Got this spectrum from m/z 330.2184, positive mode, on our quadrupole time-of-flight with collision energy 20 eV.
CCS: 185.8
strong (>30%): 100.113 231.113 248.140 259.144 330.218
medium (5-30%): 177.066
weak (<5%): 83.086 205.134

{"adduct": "[M+H]+", "precursor_ion": "C19H28N3O2+", "formula": "C19H27N3O2", "rdbe": "8", "groups": "amide, urea, benzene ring, pyrrolidine", "smiles": "O=C(NCc1cccc(C(=O)N2CCCC2)c1)NC1CCCCC1"}
